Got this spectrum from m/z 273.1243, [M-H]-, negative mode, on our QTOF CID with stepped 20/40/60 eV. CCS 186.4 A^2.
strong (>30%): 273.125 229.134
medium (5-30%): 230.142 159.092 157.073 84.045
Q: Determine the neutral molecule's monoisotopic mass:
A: 274.1317
Q: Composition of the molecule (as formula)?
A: C15H18N2O3
Q: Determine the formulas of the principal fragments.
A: 229.134 C14H17N2O-; 159.092 C10H11N2-; 84.045 C4H6NO-
Q: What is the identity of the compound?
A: 2-{[2-(pyrrolidin-1-yl)phenyl]carbamoyl}cyclopropane-1-carboxylic acid
Q: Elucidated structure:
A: O=C(O)C1CC1C(=O)Nc1ccccc1N1CCCC1
